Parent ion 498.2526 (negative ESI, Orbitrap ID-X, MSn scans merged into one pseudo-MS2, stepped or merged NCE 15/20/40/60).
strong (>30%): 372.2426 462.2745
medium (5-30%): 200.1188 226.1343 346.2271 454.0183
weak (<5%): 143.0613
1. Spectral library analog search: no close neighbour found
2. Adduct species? [M+Cl]-
3. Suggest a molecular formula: C28H37N3O3
4. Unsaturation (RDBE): 12
5. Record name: Bilastine
6. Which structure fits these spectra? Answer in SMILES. CCOCCn1c(C2CCN(CCc3ccc(C(C)(C)C(=O)O)cc3)CC2)nc2ccccc21
